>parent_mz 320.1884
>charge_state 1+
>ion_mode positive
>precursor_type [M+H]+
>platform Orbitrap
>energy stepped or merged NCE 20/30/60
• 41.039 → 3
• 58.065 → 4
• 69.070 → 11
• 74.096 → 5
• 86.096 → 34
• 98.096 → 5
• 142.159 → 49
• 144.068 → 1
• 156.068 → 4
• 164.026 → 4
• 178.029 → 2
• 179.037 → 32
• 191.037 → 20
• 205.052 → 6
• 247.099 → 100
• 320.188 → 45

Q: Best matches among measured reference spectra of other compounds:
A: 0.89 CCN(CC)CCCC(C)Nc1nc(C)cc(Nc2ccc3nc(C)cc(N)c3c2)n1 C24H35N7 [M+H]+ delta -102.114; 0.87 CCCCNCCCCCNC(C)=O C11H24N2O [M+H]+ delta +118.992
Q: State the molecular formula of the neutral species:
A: C18H26ClN3
Q: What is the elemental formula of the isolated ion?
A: C18H27ClN3+
Q: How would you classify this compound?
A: Organoheterocyclic compounds > Quinolines and derivatives > Aminoquinolines and derivatives
Q: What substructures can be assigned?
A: tertiary amine; benzene ring; pyridine; aryl chloride
Q: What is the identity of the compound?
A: Chloroquine
Q: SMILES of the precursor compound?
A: C(CCC(C)Nc1ccnc2cc(Cl)ccc12)N(CC)CC
